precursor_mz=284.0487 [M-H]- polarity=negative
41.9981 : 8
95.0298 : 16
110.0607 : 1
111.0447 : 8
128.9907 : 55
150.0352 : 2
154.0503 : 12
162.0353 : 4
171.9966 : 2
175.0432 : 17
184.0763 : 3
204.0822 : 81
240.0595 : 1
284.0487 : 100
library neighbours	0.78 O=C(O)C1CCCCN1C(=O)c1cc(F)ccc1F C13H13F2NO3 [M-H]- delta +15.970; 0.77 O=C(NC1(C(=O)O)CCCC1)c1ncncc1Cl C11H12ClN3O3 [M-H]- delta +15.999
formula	C13H13ClFNO3
precursor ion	C13H12ClFNO3-
fragments	204.0822 C12H11FNO-, 154.0503 C7H8NO3-, 128.9907 C6H3ClF-, 111.0447 C6H7O2-, 95.0298 C6H4F-, 41.9981 CNO-
smiles	O=C(NC1(C(=O)O)CCCC1)c1cccc(F)c1Cl
instrument	Orbitrap ID-X
collision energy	NCE 30
